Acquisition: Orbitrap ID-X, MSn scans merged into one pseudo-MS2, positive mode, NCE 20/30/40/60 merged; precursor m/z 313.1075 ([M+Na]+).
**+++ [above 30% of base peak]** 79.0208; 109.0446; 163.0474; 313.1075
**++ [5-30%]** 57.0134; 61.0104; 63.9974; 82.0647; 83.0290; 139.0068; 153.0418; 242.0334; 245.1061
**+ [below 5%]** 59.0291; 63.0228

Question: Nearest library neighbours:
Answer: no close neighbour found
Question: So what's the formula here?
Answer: C14H15FN4O2
Question: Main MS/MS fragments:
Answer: 242.0334 C10H6FN3NaO2+, 153.0418 C8H6N2Na+, 109.0446 C7H6F+, 82.0647 C5H8N+
Question: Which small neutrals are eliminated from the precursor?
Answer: C4H9N (pyrrolidine) to 242.0334
Question: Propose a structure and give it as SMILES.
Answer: O=C(Nc1nc(Cc2ccc(F)cc2)no1)N1CCCC1
